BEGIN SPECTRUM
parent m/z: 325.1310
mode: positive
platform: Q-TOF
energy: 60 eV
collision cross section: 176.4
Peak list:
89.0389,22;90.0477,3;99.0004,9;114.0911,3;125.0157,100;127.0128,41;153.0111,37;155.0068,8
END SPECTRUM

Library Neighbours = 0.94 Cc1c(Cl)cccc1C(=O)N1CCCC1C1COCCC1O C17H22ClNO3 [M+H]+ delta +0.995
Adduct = [M+H]+
Neutral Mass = 324.1241
Candidate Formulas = C16H21ClN2O3 (-1.1 ppm), C17H16F4N2 (-3.8 ppm), C9H17F5N4O3 (+5.1 ppm), C15H18F2N4S (+5.2 ppm), C14H20N4O3S (-5.8 ppm); 48 CHNOPSFCl formulas within 10 ppm
Formula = C16H21ClN2O3
Precursor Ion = C16H22ClN2O3+
Groups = amide, methoxy, benzene ring, pyrrolidine, aryl chloride
Smiles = C1CCC(COC)(C(=O)NC)N1C(=O)c1cc(C)cc(Cl)c1
Name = 1-(3-chloro-5-methylbenzoyl)-2-(methoxymethyl)-N-methylpyrrolidine-2-carboxamide
